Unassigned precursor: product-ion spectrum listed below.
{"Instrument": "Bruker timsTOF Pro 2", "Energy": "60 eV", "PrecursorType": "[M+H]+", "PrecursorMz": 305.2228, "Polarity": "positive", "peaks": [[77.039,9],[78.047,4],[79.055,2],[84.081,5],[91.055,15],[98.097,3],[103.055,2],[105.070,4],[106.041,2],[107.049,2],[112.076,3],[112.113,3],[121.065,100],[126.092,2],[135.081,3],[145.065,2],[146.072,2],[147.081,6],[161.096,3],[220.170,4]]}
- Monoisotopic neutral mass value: 304.2151
- If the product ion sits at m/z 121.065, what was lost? C10H20N2O
- Any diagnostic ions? 121.065 = methoxybenzyl; 91.055 = benzyl/tropylium; 84.081 = tetrahydropyridinium (piperidine type); 77.039 = phenyl
- what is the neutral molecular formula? C18H28N2O2
- Any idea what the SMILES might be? CNCCC(=O)N1CCC(CCc2ccc(OC)cc2)CC1
